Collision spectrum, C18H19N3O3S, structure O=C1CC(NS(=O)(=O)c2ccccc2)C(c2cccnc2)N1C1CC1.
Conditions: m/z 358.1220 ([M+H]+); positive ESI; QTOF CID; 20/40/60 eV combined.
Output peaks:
Strong [30-100%]: 358.122 [C18H20N3O3S+] | Medium [5-30%]: 77.039 [C6H5+],118.062,119.062,133.077 [C8H9N2+],146.073 [C8H8N3+],173.108 [C11H13N2+],201.103 [C12H13N2O+] | Weak [0-5%]: 117.058 [C8H7N+],131.062,147.093 [C9H11N2+]
Collision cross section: 185.9
